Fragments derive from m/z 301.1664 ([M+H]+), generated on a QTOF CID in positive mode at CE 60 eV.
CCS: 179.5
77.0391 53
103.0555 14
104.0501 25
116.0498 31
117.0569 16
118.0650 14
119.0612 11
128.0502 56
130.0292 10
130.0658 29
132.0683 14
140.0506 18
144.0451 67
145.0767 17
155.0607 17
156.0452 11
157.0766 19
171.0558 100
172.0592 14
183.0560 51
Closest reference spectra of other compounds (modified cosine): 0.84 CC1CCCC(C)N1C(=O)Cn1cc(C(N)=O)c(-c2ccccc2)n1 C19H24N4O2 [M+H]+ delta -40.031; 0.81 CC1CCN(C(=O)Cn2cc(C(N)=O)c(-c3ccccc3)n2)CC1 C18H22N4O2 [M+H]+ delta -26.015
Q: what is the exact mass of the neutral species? 300.1586
Formula: C16H20N4O2
What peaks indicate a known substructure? 77.0391 = phenyl
Can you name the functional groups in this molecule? amide, benzene ring, pyrazole
Inferred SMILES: c1c(C(N)=O)c(-c2ccccc2)nn1CC(=O)NC(C)(C)C
